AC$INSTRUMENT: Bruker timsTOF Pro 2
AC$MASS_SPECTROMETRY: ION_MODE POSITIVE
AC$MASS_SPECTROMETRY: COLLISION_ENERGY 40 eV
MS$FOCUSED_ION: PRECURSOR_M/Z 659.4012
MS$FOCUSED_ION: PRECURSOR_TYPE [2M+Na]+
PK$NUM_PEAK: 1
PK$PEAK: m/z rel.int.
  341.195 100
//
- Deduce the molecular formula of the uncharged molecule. C17H26N4O2
- PRECURSOR_FORMULA: C34H52N8NaO4+
